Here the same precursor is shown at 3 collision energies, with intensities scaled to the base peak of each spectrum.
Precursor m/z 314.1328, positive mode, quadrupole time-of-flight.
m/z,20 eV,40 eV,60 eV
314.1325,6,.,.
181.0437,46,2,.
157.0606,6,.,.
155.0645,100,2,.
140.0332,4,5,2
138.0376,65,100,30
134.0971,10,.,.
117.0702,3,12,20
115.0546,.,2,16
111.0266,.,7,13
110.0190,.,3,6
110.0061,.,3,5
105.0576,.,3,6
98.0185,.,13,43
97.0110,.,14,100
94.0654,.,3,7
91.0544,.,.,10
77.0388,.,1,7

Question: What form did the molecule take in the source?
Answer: [M+H]+
Question: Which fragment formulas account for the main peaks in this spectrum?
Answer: 181.0437 C8H9N2OS+, 155.0645 C7H11N2S+, 138.0376 C7H8NS+, 117.0702 C9H9+, 115.0546 C9H7+
Question: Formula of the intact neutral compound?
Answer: C17H19N3OS
Question: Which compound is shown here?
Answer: 3-[(4-cyclopropyl-1,3-thiazol-2-yl)methyl]-1-(2,3-dihydro-1H-inden-2-yl)urea
Question: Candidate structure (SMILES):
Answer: O=C(NCc1nc(C2CC2)cs1)NC1Cc2ccccc2C1
